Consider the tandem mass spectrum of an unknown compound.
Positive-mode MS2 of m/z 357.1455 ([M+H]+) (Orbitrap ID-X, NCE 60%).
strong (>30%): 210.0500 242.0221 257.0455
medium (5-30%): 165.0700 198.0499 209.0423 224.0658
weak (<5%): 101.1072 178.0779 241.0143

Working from [M+H]+: M = 357.1455 - 1.0073 = 356.1382 Da.
We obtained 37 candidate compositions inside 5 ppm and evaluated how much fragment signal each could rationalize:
C14H23F3N2O3S +0.2 ppm, 44%
C20H24N2S2 +0.4 ppm, 100%
C12H20N8O3S +0.9 ppm, 95%
C16H24ClF3O3 +4.5 ppm, 66%
C22H25ClS +4.7 ppm, 70%
Fragments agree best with C20H24N2S2, which has 10 rings plus double bonds and a +0.4 ppm error.
Given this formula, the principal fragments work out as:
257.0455 C15H13S2+, loss of C5H12N2
242.0221 C14H10S2+, loss of C6H15N2
224.0658 C15H12S+, loss of C5H13N2S
210.0500 C14H10S+, loss of C6H15N2S
209.0423 C14H9S+, loss of C6H16N2S
198.0499 C13H10S+, loss of C7H15N2S
101.1072 C5H13N2+, loss of C15H12S2
Each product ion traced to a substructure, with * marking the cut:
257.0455 *C1Cc2ccccc2Sc2ccc(SC)cc21
242.0221 *Sc1ccc2c(c1)C(*)Cc1ccccc1S2
210.0500 *c1ccc2c(c1)C(*)Cc1ccccc1S2
209.0423 *c1ccc2c(c1)C(*)Cc1ccccc1S2
How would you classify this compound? Dibenzothiepins
The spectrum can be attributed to methiothepin, C20H24N2S2, CSc1ccc2c(c1)C(N1CCN(C)CC1)Cc1ccccc1S2.
